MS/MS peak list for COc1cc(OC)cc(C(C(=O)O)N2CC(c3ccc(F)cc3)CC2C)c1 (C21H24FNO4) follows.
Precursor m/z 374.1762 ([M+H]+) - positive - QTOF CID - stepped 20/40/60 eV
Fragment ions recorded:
374.177 999
330.187 784
195.066 694
180.119 209
178.104 280
163.039 246
139.076 620
124.052 240
Collision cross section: 192.0
